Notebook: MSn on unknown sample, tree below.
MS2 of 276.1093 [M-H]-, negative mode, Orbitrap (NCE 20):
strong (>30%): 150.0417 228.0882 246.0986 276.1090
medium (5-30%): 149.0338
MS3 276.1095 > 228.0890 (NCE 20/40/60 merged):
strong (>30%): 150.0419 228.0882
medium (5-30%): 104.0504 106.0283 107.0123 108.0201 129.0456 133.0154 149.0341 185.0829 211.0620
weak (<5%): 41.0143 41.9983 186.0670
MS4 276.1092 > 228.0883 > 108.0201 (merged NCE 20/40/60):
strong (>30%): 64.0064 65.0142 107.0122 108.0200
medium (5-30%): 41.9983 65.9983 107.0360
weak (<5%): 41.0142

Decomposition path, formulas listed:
C12H14N5O3- -(CH4O2)-> C11H10N5O-
What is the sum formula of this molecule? C12H15N5O3. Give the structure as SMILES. C=C1C(CO)C(O)CC1n1cnc2c(=O)nc(N)[nH]c21. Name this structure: Entecavir.
